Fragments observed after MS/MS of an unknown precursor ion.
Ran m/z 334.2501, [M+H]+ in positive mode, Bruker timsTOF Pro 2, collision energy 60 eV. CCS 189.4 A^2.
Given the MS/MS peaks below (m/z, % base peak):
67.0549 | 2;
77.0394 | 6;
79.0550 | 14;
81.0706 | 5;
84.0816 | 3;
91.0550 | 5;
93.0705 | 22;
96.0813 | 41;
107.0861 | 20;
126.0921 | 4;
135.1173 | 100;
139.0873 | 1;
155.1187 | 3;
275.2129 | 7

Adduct [M+H]+ -> M = 334.2501 - 1.0073 = 333.2428 Da
Candidates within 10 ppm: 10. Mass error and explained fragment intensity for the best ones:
C12H31N9S +1.5 ppm, 89%
C19H31N3O2 +3.6 ppm, 100%
C14H29F2N7 -7.3 ppm, 89%
C12H28FN9O +8.2 ppm, 95%
C24H31N -8.5 ppm, 94%
Fragment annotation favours C19H31N3O2, with a +3.6 ppm error and RDBE of 6.
Fragment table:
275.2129 C17H27N2O+, loss of C2H5NO
135.1173 C10H15+, loss of C9H17N3O2
107.0861 C8H11+, loss of C11H21N3O2
96.0813 C6H10N+, loss of C13H22N2O2
93.0705 C7H9+, loss of C12H23N3O2
91.0550 C7H7+, loss of C12H25N3O2
81.0706 C6H9+, loss of C13H23N3O2
79.0550 C6H7+, loss of C13H25N3O2
77.0394 C6H5+, loss of C13H27N3O2
Candidate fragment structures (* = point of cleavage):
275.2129 *C1CCCCN1CC(=O)NC1C2CC3CC(C2)CC1C3
135.1173 *C1C2CC3CC(C2)CC1C3
Solution: N-(adamantan-2-yl)-2-[2-(carbamoylmethyl)piperidin-1-yl]acetamide (C19H31N3O2), SMILES NC(=O)CC1CCCCN1CC(=O)NC1C2CC3CC(C2)CC1C3.
